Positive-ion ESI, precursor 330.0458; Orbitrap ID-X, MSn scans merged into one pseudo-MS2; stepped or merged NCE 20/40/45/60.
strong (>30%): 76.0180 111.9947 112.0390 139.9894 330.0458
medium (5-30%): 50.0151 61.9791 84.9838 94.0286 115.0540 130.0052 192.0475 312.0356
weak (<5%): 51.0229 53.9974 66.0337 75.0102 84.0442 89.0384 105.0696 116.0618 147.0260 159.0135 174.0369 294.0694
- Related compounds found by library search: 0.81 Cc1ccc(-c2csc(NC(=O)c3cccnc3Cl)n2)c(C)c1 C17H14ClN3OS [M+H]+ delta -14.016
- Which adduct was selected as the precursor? [M+H]+
- Identify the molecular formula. C16H12ClN3OS
- What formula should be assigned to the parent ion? C16H13ClN3OS+
- Neutral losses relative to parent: H2O (water) to 312.0356
- Which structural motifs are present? amide; benzene ring; pyridine; thiazole; aryl chloride
- SMILES: Cc1sc(NC(=O)c2cccnc2Cl)nc1-c1ccccc1
